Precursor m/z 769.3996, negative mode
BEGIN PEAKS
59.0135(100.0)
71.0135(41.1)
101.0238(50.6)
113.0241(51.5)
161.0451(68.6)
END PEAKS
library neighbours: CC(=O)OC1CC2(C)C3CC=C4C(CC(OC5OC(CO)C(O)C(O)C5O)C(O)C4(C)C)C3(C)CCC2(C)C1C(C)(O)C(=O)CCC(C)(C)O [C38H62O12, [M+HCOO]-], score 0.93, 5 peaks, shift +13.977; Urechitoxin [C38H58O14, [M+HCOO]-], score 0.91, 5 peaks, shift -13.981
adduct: [M+HCOO]-
neutral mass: 724.4034
formula: C38H60O13
fragments: 161.0451 C6H9O5-, 113.0241 C5H5O3-, 101.0238 C4H5O3-, 71.0135 C3H3O2-, 59.0135 C2H3O2-
diagnostic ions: 113.0241 = hexuronic-acid or hexose ring fragment; 59.0135 = acetate or sugar cross-ring ion
groups: ester, ketone, alcohol, glycoside, steroid-type tetracycle
smiles: CC(=O)OC(C)(C)CCC(=O)C(C)(O)C1C(O)CC2(C)C3CC=C4C(CC(O)C(OC5OC(CO)C(O)C(O)C5O)C4(C)C)C3(C)C(=O)CC12C
instrument: Orbitrap ID-X
collision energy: NCE 30%
